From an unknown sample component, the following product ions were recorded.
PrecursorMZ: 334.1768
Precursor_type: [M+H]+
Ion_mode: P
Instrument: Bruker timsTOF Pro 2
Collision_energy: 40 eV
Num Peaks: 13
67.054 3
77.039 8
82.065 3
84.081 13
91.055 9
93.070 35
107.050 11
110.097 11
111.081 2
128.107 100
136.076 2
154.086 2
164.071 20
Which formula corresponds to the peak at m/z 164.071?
C9H10NO2+
What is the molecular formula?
C17H23N3O4
Rings/DBs:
8
Identify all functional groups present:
amide, alcohol, urea, benzene ring, piperidine, pyrrolidine
Identity:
N-{[3-(carbamoylmethoxy)phenyl]methyl}-3-hydroxy-8-azabicyclo[3.2.1]octane-8-carboxamide
Resolved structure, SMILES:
NC(=O)COc1cccc(CNC(=O)N2C3CCC2CC(O)C3)c1
